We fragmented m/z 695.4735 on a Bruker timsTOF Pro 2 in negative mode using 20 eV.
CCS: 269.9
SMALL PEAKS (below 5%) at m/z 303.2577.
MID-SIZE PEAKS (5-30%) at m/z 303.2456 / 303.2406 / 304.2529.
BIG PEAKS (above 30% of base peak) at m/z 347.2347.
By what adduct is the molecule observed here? [2M-H]-. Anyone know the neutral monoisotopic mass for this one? 348.2413. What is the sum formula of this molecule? C20H32N2O3. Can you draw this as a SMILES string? CC(C(=O)O)C(=O)N1CCN(CCC23CC4CC(CC(C4)C2)C3)CC1.
